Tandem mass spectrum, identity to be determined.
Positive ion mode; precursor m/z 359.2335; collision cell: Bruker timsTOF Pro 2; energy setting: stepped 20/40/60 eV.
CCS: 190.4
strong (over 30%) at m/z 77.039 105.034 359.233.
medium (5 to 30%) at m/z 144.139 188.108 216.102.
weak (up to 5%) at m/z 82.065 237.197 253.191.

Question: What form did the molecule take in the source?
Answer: [M+H]+
Question: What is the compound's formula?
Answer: C21H30N2O3
Question: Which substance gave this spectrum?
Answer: 3-[1-(1-benzoylpiperidine-4-carbonyl)piperidin-4-yl]propan-1-ol
Question: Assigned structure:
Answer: O=C(c1ccccc1)N1CCC(C(=O)N2CCC(CCCO)CC2)CC1
